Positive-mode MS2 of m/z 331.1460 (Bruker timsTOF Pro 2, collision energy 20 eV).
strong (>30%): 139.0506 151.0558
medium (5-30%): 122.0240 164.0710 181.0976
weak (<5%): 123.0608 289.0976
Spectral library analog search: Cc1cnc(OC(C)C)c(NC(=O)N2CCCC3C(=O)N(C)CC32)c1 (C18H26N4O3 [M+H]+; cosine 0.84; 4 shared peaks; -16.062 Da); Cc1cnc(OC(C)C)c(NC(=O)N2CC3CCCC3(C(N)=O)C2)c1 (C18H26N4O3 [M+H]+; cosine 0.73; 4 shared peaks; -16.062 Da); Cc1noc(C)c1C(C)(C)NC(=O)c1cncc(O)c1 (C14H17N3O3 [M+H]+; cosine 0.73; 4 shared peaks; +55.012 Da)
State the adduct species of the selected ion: [M+H]+
Best-fit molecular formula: C18H19FN2O3
Structure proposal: CC(C)Oc1ncccc1C(=O)NC1CCOc2ccc(F)cc21
What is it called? N-(6-fluoro-3,4-dihydro-2H-1-benzopyran-4-yl)-2-(propan-2-yloxy)pyridine-3-carboxamide
